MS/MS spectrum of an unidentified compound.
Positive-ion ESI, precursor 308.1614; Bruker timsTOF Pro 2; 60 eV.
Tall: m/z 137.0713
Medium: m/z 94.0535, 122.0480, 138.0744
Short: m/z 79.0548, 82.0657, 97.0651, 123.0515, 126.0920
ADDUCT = [M+H]+
NEUTRAL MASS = 307.1532
PRECURSOR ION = C15H22N3O4+
FRAGMENTS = 137.0713 C7H9N2O+, 122.0480 C6H6N2O+, 94.0535 C5H6N2+
FORMULA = C15H21N3O4
RDBE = 7
GROUPS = carboxylic acid, amide, pyrrolidine, pyrazole
SMILES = CC(C)c1cc(C(=O)N2CC3COCCC3(C(=O)O)C2)n[nH]1
